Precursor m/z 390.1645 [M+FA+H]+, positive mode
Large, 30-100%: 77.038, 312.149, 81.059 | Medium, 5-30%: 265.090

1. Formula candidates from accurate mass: C18H24ClF2NO (+0.9 ppm), C18H21N3O4 (-4.3 ppm), C10H23ClFN7O3 (-5.1 ppm), C11H23F2N5O3S (+8.1 ppm), C13H29NO5S2 (+8.8 ppm); 52 CHNOPSFCl formulas within 10 ppm
2. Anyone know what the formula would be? C18H21N3O4
3. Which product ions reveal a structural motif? 77.038 = phenyl
4. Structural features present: carboxylic acid, amide, benzene ring, pyrimidine
5. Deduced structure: [nH]1c(CCCC(=O)NC2(C(=O)O)CCCC2)nc2ccccc2c1=O
6. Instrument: Bruker timsTOF Pro 2
7. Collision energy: 20/40/60 eV combined
8. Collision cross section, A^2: 192.4
